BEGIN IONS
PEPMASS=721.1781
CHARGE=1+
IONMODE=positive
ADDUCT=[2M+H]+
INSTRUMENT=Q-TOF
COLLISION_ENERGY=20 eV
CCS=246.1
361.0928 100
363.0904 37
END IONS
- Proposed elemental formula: C16H16ClF3N2O2
